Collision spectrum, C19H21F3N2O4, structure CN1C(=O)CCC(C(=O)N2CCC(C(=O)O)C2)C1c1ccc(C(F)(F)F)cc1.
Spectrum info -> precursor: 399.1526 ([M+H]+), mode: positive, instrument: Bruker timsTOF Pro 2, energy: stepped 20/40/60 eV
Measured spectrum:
188.0687 999 C9H9F3N+
399.1533 494 C19H22F3N2O4+
212.0926 155 C10H14NO4+
272.0907 111
284.0905 54 C14H13F3NO2+
142.0507 48
185.0580 39 C10H8F3+
256.0949 34 C13H13F3NO+
225.0531 31 C12H8F3O+
253.0479 31 C13H8F3O2+
258.1106 29 C13H15F3NO+
184.0978 24
211.0372 24 C11H6F3O+
368.1108 23 C18H17F3NO4+
